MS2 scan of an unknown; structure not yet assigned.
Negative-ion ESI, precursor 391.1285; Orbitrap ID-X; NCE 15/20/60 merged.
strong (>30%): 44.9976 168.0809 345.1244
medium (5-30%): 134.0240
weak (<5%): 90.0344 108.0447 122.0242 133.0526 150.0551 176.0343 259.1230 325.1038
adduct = [M+HCOO]-
neutral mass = 346.1317
fragments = 168.0809 C12H10N-, 134.0240 C7H4NO2-, 44.9976 CHO2-
formula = C21H18N2O3
rdbe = 14
groups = amide, carbamate, benzene ring
smiles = CC(=O)Nc1cccc(OC(=O)N(c2ccccc2)c2ccccc2)c1
name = 3-(acetylamino)phenyl diphenylcarbamate
